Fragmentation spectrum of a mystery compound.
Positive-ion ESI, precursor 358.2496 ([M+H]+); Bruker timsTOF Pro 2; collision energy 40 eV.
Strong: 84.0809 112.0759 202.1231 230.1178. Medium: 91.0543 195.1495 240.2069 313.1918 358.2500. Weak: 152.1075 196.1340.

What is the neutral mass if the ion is [M+H]+? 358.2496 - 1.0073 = 357.2423 Da.
Within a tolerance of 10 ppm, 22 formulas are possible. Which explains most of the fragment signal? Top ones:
C18H32FN3O3 -1.3 ppm, 72%
C21H31N3O2 +1.9 ppm, 100%
C14H28FN9O +6.3 ppm, 71%
C18H35N3O2S -7.5 ppm, 72%
best_formula=C21H31N3O2 ppm_error=+1.9 rdbe=8
Identify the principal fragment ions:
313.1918 C19H25N2O2+, loss of dimethylamine or ethylamine (C2H7N)
240.2069 C13H26N3O+, loss of C8H6O
230.1178 C14H16NO2+, loss of C7H16N2
202.1231 C13H16NO+, loss of C8H16N2O
195.1495 C11H19N2O+, loss of C10H13NO
152.1075 C9H14NO+, loss of C12H18N2O
112.0759 C6H10NO+, loss of C15H22N2O
91.0543 C7H7+, loss of C14H25N3O2; benzyl/tropylium
84.0809 C5H10N+, loss of C16H22N2O2; tetrahydropyridinium (piperidine type)
Annotation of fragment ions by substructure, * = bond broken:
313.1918 *C1CCCN(C(=O)C2CCCN(C(=O)Cc3ccccc3)C2)C1
240.2069 *N1CCCC(C(=O)N2CCCC(N(C)C)C2)C1
230.1178 *C(=O)C1CCCN(C(=O)Cc2ccccc2)C1
202.1231 *C1CCCN(C(=O)Cc2ccccc2)C1
Taken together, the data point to CN(C)C1CCCN(C(=O)C2CCCN(C(=O)Cc3ccccc3)C2)C1 (C21H31N3O2).
